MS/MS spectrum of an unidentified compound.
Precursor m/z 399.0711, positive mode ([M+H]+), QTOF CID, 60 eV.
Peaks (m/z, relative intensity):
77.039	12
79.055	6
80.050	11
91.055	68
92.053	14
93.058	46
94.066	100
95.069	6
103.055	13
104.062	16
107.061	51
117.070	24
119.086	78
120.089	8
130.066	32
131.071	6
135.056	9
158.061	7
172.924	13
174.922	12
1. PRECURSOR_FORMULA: C20H20BrN2O2+
2. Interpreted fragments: 130.066 C9H8N+, 119.086 C9H11+, 117.070 C9H9+, 107.061 C6H7N2+, 104.062 C8H8+, 94.066 C6H8N+, 93.058 C6H7N+, 91.055 C7H7+
3. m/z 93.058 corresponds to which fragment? C6H7N+
4. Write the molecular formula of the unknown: C20H19BrN2O2
5. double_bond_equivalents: 12
6. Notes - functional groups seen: amide, benzene ring, pyridine, furan, aryl bromide
7. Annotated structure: CCc1ccc(CN(Cc2cccnc2)C(=O)c2ccc(Br)o2)cc1
